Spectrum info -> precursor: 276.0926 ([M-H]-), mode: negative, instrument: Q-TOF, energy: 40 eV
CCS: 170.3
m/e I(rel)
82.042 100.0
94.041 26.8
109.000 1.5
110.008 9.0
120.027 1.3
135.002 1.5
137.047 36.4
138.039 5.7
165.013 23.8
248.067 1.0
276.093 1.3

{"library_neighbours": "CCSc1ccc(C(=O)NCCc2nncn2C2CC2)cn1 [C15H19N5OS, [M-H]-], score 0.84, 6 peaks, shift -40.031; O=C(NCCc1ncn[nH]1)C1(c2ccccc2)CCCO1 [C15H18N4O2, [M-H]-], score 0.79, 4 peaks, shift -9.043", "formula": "C12H15N5OS", "smiles": "CCSc1ccc(C(=O)NCCc2nnc[nH]2)cn1"}
